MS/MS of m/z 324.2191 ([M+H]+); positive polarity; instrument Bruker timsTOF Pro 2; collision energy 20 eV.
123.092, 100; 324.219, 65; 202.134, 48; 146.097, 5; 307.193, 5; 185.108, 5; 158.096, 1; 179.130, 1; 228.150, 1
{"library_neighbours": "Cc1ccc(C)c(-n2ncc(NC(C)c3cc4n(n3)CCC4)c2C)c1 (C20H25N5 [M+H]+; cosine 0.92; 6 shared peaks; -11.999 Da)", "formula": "C19H25N5", "fragments": "307.193 C19H23N4+; 202.134 C12H16N3+; 185.108 C12H13N2+; 123.092 C7H11N2+", "neutral_losses": "H3N (ammonia) to 307.193", "groups": "benzene ring; pyrazole", "smiles": "c1(C)c(NC(C)c2cc(C)n(C)n2)cnn1-c1cc(C)ccc1C"}
